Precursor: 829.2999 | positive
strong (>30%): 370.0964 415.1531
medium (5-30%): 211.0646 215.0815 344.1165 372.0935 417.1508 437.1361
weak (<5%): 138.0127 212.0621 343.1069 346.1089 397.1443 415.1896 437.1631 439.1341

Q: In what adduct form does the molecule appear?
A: [2M+H]+
Q: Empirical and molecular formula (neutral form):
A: C21H23ClN4O3
Q: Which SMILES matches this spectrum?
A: c12ccccc1N(C(=O)CNc1cc(Cl)ccc1C(=O)NCC)C(C)CC(=O)N2
Q: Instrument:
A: Bruker timsTOF Pro 2
Q: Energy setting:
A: 40 eV
Q: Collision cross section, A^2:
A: 274.2
